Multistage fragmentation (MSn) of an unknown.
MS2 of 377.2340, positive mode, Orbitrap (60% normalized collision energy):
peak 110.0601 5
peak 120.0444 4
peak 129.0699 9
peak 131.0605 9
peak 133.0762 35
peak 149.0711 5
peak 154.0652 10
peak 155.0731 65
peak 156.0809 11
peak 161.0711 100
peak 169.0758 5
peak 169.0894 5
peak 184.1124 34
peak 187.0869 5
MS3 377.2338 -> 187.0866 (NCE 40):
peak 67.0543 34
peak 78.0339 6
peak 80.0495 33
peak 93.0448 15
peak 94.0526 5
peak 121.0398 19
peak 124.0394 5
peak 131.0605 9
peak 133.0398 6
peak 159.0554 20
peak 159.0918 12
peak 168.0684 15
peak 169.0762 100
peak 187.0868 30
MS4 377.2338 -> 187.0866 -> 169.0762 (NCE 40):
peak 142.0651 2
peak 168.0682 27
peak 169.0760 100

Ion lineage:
C23H29N4O+ -(C12H18N2)-> C11H11N2O+ -(H2O)-> C11H9N2+
Question: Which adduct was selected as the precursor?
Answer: [M+H]+
Question: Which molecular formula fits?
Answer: C23H28N4O
Question: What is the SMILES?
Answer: CCc1cccc2c(C3CCN(c4ncccc4C(=O)N(C)C)CC3)c[nH]c12
